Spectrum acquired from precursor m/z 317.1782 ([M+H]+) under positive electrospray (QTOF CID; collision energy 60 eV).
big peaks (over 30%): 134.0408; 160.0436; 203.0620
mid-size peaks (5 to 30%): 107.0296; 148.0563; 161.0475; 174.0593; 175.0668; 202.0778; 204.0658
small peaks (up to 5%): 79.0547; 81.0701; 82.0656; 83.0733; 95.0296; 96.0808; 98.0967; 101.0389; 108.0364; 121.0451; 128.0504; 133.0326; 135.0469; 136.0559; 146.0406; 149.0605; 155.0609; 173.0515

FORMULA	C17H21FN4O
SMILES	Cc1cc(C(=O)NC2CCNC2(C)C)nn1-c1ccc(F)cc1
